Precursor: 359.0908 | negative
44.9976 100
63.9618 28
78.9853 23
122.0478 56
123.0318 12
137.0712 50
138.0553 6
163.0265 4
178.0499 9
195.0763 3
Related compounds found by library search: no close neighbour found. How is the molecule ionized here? [M+HCOO]-. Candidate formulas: C14H11FN6O2 (-0.5 ppm), C16H14F4O2 (-1.3 ppm), C15H19ClO5 (+1.6 ppm), C13H18N2O5S (-3.3 ppm), C19H16F2S (-4.7 ppm); 34 CHNOPSFCl formulas within 5 ppm. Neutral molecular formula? C13H18N2O5S. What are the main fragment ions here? 195.0763 C9H11N2O3-; 178.0499 C9H8NO3-; 163.0265 C8H5NO3-; 138.0553 C7H8NO2-; 137.0712 C7H9N2O-; 123.0318 C6H5NO2-; 78.9853 CH3O2S-; 63.9618 O2S-. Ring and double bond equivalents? 6. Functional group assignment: amide, sulfone, methoxy, pyridine. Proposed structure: C1C(NC(=O)Cn2cc(OC)c(=O)cc2C)CCS1(=O)=O. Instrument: Orbitrap ID-X. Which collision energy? 60% (normalized).
